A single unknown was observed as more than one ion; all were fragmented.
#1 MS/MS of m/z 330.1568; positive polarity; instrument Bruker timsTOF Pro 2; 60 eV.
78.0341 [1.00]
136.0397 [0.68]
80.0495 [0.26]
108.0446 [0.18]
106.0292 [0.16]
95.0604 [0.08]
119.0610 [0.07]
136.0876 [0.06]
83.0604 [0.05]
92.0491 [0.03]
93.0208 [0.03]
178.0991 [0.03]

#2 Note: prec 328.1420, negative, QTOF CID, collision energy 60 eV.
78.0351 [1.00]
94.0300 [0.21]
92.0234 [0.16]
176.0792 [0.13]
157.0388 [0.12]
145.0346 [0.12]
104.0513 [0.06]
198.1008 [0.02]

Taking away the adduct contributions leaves 329.1495 from 330.1568 as [M+H]+; 329.1493 from 328.1420 as [M-H]-.
1. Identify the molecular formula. C16H19N5O3
2. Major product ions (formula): from the [M-H]- precursor, 104.0513 C7H6N-; 94.0300 C5H4NO-; 78.0351 C5H4N-
3. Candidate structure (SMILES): COc1ncccc1C(=O)NC1CCC(=O)NC1c1ccnn1C
